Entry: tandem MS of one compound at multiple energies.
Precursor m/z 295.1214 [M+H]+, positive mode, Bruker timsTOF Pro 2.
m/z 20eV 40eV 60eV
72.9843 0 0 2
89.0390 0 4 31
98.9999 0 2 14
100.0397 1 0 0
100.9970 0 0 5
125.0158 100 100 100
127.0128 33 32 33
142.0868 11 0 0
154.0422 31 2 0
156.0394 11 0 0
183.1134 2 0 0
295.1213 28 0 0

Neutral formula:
C15H19ClN2O2
Name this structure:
1-[(2-chlorophenyl)methyl]-5-oxo-N-(propan-2-yl)pyrrolidine-3-carboxamide
What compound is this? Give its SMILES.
CC(C)NC(=O)C1CC(=O)N(Cc2ccccc2Cl)C1
